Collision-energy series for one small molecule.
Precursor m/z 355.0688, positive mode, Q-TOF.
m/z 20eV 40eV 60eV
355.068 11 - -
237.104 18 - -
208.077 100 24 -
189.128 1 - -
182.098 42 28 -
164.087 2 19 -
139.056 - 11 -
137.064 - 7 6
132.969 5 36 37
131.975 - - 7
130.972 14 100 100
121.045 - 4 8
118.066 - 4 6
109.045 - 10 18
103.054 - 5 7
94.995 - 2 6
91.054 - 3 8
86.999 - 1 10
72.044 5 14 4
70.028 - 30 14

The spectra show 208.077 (C11H11FNO2+) as the strongest signal at low energy, with 130.972 (C5H4ClS+) taking its place at high energy.
adduct	[M+H]+
fragments	237.104 C12H14FN2O2+; 208.077 C11H11FNO2+; 182.098 C10H13FNO+; 164.087 C10H11FN+; 139.056 C8H8FO+; 130.972 C5H4ClS+; 109.045 C7H6F+; 72.044 C3H6NO+
formula	C16H16ClFN2O2S
smiles	O=C(NCc1ccc(Cl)s1)N1CCOC(c2ccccc2F)C1
